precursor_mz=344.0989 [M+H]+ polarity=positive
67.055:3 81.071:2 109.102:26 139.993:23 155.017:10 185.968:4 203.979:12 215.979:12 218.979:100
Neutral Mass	343.0912
Formula	C15H21NO4S2
Precursor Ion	C15H22NO4S2+
Fragments	218.979 C7H7O4S2+, 215.979 C7H6NO3S2+, 203.979 C6H6NO3S2+, 185.968 C6H4NO2S2+, 155.017 C7H7O2S+, 139.993 C6H4O2S+, 109.102 C8H13+, 67.055 C5H7+
Smiles	C1C=C(CCNS(=O)(=O)c2c(C)csc2C(=O)OC)CCC1
Name	methyl 3-{[2-(cyclohex-1-en-1-yl)ethyl]sulfamoyl}-4-methylthiophene-2-carboxylate
Instrument	Bruker timsTOF Pro 2
Collision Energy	40 eV
Ccs	243.8
